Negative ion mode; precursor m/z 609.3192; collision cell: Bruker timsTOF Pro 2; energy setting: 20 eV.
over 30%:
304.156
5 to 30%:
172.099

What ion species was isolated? [2M-H]-. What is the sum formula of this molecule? C17H23NO4. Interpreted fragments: 304.156 C17H22NO4-, 172.099 C8H14NO3-. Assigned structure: c1cccc(CC(=O)N(CCC(=O)O)C2CCOCC2)c1C.
